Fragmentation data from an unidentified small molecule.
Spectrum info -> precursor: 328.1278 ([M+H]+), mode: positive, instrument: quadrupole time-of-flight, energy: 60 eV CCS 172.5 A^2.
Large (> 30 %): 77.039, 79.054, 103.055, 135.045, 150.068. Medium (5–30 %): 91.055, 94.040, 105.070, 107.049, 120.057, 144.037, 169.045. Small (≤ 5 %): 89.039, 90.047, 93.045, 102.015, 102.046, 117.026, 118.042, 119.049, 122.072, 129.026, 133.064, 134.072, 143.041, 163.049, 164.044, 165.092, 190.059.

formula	C15H16F3N3O2
smiles	COc1ccc(OC)c(C(C)Nc2nccc(C(F)(F)F)n2)c1
